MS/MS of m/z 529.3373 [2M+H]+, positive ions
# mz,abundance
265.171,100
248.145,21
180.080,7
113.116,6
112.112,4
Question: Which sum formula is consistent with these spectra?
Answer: C15H21FN2O
Question: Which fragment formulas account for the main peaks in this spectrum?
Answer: 265.171 C15H22FN2O+; 180.080 C13H10N+; 112.112 C7H14N+
Question: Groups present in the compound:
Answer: amide, primary amine, benzene ring, piperidine, aryl fluoride
Question: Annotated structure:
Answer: CC(N)C1CCCN(C(=O)Cc2cccc(F)c2)C1
Question: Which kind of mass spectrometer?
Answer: Bruker timsTOF Pro 2
Question: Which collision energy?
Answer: 20/40/60 eV combined
Question: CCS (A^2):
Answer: 221.8
